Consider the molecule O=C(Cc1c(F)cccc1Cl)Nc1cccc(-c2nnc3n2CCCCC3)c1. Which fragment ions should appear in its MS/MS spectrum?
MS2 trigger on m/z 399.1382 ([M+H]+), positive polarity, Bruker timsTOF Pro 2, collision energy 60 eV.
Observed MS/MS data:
big peaks [above 30% of base peak] | 119.0612 143.0068 [C7H5ClF+] 174.0912 187.0989 228.1376
mid-size peaks [5-30%] | 118.0533 145.0768 173.0859 201.1233 213.1138 [C12H13N4+] 227.1296 [C13H15N4+] 229.1452 [C13H17N4+] 289.0548 344.0843 [C17H14ClFN4O+] 357.0919 [C18H15ClFN4O+] 399.1388 [C21H21ClFN4O+]
small peaks [below 5%] | 133.0643 134.0721 230.1428
